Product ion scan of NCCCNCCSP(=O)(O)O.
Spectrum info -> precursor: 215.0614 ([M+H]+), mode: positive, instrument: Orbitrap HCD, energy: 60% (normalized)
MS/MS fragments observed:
strong (>30%): 58.065 61.010
medium (5-30%): 84.081 56.049 118.068
weak (<5%): 45.033 90.037 41.039
